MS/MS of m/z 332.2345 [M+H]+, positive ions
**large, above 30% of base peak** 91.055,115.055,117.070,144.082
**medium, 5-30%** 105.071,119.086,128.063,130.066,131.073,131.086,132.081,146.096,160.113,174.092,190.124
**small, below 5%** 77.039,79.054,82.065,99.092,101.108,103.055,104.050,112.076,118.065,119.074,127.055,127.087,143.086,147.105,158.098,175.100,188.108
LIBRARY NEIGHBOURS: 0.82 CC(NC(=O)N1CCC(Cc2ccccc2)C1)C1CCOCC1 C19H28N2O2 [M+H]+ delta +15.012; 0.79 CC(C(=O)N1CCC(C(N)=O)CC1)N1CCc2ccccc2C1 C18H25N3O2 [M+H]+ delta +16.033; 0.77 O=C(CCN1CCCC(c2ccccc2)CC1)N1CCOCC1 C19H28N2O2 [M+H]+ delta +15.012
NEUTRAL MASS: 331.2260
FORMULA: C19H29N3O2
FRAGMENTS: 160.113 C11H14N+, 144.082 C10H10N+, 117.070 C9H9+, 115.055 C9H7+, 91.055 C7H7+
SMILES: C(CN1CCOC(C)(c2ccccc2)C1)C(=O)N1CCN(C)CC1
INSTRUMENT: Bruker timsTOF Pro 2
COLLISION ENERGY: 60 eV
CCS: 179.4
